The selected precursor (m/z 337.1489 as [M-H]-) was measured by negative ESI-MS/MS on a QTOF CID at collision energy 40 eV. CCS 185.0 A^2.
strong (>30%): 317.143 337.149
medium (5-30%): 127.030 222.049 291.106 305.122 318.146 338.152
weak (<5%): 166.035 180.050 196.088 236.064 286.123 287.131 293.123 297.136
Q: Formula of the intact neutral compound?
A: C16H20F2N4O2
Q: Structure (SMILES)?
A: CC1CN(CCO)CCN1C(=O)c1ccc2[nH]c(C(F)F)nc2c1
Q: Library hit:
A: 2-{4-[2-(difluoromethyl)-1H-1,3-benzodiazole-5-carbonyl]-3-methylpiperazin-1-yl}ethan-1-ol
